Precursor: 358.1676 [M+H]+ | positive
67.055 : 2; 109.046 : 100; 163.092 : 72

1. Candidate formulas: C18H20FN5O2 (+0.6 ppm), C14H28FNO6S (-5.1 ppm), C16H19F4N5 (+7.5 ppm), C15H24FN5O2S (-8.8 ppm), C12H27N3O7S (+9.4 ppm); 51 CHNOPSFCl formulas within 10 ppm
2. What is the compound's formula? C18H20FN5O2
3. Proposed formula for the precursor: C18H21FN5O2+
4. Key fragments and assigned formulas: 163.092 C11H12F+, 109.046 C7H6F+
5. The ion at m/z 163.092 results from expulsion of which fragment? C7H9N5O2
6. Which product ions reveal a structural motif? 109.046 = fluorobenzyl
7. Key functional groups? amide, benzene ring, aryl fluoride
8. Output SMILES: NC(=O)c1cn(C2CN(C(=O)C3(c4ccc(F)cc4)CCCC3)C2)nn1
9. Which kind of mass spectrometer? Bruker timsTOF Pro 2
10. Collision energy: 40 eV
11. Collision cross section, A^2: 187.5
